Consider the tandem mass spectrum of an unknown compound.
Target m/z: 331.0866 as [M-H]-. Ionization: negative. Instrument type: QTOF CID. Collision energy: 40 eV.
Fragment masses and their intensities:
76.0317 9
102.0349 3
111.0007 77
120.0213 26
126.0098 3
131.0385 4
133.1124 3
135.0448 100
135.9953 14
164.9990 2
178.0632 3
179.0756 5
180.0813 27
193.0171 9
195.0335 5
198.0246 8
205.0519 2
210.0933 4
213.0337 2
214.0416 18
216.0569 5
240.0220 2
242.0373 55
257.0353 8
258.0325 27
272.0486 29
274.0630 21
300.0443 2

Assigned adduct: [M-H]-. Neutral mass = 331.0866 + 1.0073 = 332.0939 Da.
Formula: C17H17ClN2O3, +3.3 ppm, RDBE 10 (one of 81 candidates at 10 ppm).
The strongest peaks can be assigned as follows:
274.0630 C15H13ClNO2-, loss of C2H3NO
272.0486 C15H11ClNO2-, loss of C2H5NO
258.0325 C14H9ClNO2-, loss of C3H7NO
242.0373 C14H9ClNO-, loss of C3H7NO2
180.0813 C13H10N-, loss of C4H6ClNO3
135.0448 C8H7O2-, loss of C9H9ClN2O
111.0007 C6H4Cl-, loss of C11H12N2O3
Pretty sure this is methyl 3-({[4-chloro-2-(methylcarbamoyl)phenyl]amino}methyl)benzoate, C17H17ClN2O3, SMILES C(=O)(OC)c1cccc(CNc2ccc(Cl)cc2C(=O)NC)c1.
